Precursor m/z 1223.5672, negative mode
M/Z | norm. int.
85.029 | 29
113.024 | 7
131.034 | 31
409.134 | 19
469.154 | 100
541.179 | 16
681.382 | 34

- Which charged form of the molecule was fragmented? [M-H]-
- exact_mass_neutral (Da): 1224.5775
- Formula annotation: C57H92O28
- Give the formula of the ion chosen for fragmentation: C57H91O28-
- What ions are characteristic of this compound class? 113.024 = hexuronic-acid or hexose ring fragment
- Any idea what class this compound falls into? Prenol lipids / Terpene glycosides
- In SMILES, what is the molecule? CC1OC(OC2C(OC(=O)C34CCC(C)(C)CC3C3=CCC5C6(C)CC(O)C(OC7OC(CO)C(O)C(O)C7O)C(CO)(CO)C6CCC5(C)C3(C)CC4O)OCC(O)C2O)C(O)C(O)C1OC1OCC(O)C(OC2OCC(O)(CO)C2O)C1O
- What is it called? Platycodin D
- Instrument: Orbitrap ID-X, MSn scans merged into one pseudo-MS2
- Energy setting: stepped or merged NCE 20/30/40/60
